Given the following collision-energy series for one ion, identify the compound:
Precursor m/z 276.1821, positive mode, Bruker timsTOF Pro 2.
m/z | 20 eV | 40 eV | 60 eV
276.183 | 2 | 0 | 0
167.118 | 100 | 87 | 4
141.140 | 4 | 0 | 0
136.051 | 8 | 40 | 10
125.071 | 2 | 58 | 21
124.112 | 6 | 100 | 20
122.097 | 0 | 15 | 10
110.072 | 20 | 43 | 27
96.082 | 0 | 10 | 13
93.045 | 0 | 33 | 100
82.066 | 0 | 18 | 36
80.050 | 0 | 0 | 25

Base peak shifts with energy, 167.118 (C9H15N2O+) first, then 93.045 (C5H5N2+) at the top of the ramp.
{"adduct": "[M+H]+", "formula": "C14H21N5O", "smiles": "C=CCN1CCC(NC(=O)Nc2ccnc(C)n2)CC1"}
